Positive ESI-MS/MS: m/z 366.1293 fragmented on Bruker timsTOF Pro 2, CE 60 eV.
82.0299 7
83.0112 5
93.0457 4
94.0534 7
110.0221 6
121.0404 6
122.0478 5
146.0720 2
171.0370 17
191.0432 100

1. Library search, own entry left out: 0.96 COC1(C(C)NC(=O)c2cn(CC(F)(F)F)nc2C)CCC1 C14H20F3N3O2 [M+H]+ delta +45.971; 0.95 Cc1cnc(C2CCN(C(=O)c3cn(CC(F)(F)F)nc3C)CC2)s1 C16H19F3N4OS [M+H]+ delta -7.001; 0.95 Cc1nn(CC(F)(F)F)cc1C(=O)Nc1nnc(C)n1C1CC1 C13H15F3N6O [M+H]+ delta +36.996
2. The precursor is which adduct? [M+H]+
3. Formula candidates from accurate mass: C16H19N3O7 (-0.8 ppm), C15H14F3N7O (+2.3 ppm), C10H25Cl2N5O5 (-3.4 ppm), C18H13F2N7 (+5.4 ppm), C14H24FN3O3S2 (-6.3 ppm); 99 CHNOPSFCl formulas within 10 ppm
4. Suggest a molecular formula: C15H14F3N7O
5. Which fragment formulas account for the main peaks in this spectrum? 191.0432 C7H6F3N2O+, 171.0370 C7H5F2N2O+, 121.0404 C6H5N2O+
6. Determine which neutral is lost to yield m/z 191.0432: C8H9N5
7. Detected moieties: amide, benzene ring, pyrazole, trifluoromethyl
8. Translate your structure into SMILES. c1(C)nn(CC(F)(F)F)cc1C(=O)Nc1cccc(-n2nnnc2C)c1
